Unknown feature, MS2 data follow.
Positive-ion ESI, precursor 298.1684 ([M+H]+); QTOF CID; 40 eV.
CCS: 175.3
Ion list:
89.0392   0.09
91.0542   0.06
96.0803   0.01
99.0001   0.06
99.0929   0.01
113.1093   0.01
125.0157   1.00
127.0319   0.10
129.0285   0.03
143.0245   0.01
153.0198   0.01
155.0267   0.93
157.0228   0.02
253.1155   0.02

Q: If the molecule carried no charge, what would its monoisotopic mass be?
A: 297.1608
Q: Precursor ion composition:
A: C15H25ClN3O+
Q: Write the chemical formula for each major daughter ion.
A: 155.0267 C8H8ClO+; 127.0319 C7H8Cl+; 125.0157 C7H6Cl+; 99.0001 C5H4Cl+; 91.0542 C7H7+; 89.0392 C7H5+
Q: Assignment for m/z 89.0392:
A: C7H5+
Q: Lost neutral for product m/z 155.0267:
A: C7H17N3
Q: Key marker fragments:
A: 125.0157 = chlorobenzyl, 91.0542 = benzyl/tropylium
Q: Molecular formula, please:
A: C15H24ClN3O
Q: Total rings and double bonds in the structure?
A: 5
Q: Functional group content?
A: methoxy, primary amine, tertiary amine, benzene ring, piperazine, aryl chloride
Q: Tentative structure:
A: COc1ccc(Cl)cc1CN1CCN(CCCN)CC1
